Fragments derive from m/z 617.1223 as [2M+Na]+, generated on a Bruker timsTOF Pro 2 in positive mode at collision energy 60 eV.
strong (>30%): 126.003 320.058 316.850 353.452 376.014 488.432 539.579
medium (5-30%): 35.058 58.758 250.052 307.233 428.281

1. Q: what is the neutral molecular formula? C13H15NO5S
2. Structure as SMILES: C1OCCc2sc(C(=O)N3CCOC(C(=O)O)C3)cc21
3. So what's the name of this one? 4-{4H,6H,7H-thieno[3,2-c]pyran-2-carbonyl}morpholine-2-carboxylic acid
